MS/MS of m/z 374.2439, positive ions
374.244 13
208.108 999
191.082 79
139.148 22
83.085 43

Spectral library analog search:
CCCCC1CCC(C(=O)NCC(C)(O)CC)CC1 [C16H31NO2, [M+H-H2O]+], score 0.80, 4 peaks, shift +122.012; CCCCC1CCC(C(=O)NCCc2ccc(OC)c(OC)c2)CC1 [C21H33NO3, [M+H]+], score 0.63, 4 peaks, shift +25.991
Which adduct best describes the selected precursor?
[M+H]+
Monoisotopic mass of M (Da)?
373.2365
Which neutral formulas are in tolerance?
C21H31N3O3 (+0.2 ppm), C18H35ClF3NO (+1.9 ppm), C16H34F3N3OS (-2.3 ppm); 18 CHNOPSFCl formulas within 5 ppm
Top-ranked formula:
C21H31N3O3
Which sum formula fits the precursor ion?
C21H32N3O3+
SMILES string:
C1(C(=O)n2c(=O)n(CCN)c3cc(OC)ccc32)CC(C)CCC1C(C)C
Instrument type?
Orbitrap ID-X
CE:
NCE 20
